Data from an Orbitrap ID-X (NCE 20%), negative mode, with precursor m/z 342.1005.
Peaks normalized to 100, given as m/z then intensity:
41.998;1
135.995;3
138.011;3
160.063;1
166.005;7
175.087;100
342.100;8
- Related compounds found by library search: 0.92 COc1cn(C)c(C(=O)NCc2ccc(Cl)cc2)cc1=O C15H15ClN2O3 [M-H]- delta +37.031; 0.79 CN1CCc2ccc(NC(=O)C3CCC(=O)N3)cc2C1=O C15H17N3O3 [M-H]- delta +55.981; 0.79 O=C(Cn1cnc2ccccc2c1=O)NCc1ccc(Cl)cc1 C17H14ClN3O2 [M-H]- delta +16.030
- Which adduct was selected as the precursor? [M-H]-
- What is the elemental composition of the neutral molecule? C18H18ClN3O2
- Canonical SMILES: CN1C(=O)CCc2cc(NC(=O)NCc3ccc(Cl)cc3)ccc21
